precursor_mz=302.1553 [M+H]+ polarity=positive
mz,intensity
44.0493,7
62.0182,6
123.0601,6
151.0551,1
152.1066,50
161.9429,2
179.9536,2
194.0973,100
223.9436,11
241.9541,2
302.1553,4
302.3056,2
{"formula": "C18H20FNO2", "fragments": "194.0973 C11H13FNO+, 152.1066 C9H14NO+, 123.0601 C8H8F+, 44.0493 C2H6N+", "smiles": "Cc1ccc(OCCNC(=O)CCc2ccccc2F)cc1", "name": "3-(2-fluorophenyl)-N-[2-(4-methylphenoxy)ethyl]propanamide", "instrument": "Orbitrap ID-X", "collision_energy": "20% (normalized)"}
